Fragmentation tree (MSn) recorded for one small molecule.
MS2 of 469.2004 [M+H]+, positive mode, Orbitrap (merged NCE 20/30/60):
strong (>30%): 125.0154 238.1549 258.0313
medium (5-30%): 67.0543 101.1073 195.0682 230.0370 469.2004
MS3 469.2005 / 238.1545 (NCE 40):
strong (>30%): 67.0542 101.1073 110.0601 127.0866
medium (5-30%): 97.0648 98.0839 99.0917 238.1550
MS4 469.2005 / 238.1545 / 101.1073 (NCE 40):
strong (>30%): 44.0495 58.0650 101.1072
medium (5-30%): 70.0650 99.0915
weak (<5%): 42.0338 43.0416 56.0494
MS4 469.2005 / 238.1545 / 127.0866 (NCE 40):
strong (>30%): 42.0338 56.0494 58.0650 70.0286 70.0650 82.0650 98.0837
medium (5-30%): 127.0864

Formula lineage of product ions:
C25H30ClN4O3+, minus C13H10ClNO gives C12H20N3O2+, minus C7H7NO2 gives C5H13N2+
C25H30ClN4O3+, minus C13H10ClNO gives C12H20N3O2+, minus C6H9NO gives C6H11N2O+
formula: C25H29ClN4O3
name: 1-(1-{4-[(4-CHLOROPHENYL)METHYL]-4H-FURO[3,2-B]PYRROLE-5-CARBONYL}PIPERIDINE-4-CARBONYL)-4-METHYLPIPERAZINE
smiles: CN1CCN(C(=O)C2CCN(C(=O)c3cc4occc4n3Cc3ccc(Cl)cc3)CC2)CC1
